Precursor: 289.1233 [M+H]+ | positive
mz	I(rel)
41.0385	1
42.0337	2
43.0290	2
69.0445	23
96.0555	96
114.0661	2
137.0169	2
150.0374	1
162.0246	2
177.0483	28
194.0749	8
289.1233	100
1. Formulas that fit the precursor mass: C13H16N6S (+1.1 ppm), C20H16O2 (+3.4 ppm), C12H20F4OS (-3.7 ppm), C11H23Cl2FN2O (-3.9 ppm), C14H18F2O4 (-4.5 ppm); 19 CHNOPSFCl formulas within 5 ppm
2. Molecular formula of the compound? C13H16N6S
3. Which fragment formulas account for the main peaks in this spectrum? 194.0749 C9H12N3S+, 177.0483 C9H9N2S+, 96.0555 C4H6N3+
4. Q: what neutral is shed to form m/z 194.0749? C4H5N3
5. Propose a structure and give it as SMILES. CCc1cc2c(NCc3cnn(C)n3)nc(C)nc2s1
6. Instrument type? Orbitrap ID-X
7. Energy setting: stepped or merged NCE 20/45/60
